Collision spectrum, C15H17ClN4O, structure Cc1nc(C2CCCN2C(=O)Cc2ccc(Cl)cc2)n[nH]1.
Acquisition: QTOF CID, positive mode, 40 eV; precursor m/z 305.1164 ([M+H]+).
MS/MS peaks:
70.065   320 <C4H8N+>
84.056   999 <C3H6N3+>
95.061   73 <C5H7N2+>
124.088   59 <C6H10N3+>
125.016   560 <C7H6Cl+>
136.088   712 <C7H10N3+>
153.114   260 <C7H13N4+>
Collision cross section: 171.9
